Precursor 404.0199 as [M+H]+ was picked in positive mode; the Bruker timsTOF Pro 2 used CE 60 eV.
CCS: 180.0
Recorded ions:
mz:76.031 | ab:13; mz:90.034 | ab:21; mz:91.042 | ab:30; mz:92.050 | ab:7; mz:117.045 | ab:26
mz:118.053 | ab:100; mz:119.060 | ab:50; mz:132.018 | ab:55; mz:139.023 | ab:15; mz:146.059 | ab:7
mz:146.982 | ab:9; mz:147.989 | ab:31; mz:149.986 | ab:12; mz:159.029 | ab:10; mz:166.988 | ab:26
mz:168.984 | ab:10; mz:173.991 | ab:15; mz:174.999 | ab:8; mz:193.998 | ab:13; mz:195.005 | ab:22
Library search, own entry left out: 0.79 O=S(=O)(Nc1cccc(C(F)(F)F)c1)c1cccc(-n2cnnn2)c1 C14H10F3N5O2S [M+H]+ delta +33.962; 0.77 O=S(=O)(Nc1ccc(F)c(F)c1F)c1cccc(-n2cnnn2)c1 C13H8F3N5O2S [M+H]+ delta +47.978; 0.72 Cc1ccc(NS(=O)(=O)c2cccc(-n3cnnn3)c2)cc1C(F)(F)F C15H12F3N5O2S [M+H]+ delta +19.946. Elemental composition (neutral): C14H9ClF3N5O2S. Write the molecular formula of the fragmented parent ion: C14H10ClF3N5O2S+. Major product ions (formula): 193.998 C7H4ClF3N+, 173.991 C7H3ClF2N+, 92.050 C6H6N+. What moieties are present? aniline nitrogen; sulfonamide; benzene ring; trifluoromethyl; aryl chloride. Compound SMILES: O=S(=O)(Nc1ccc(Cl)c(C(F)(F)F)c1)c1cccc(-n2cnnn2)c1.
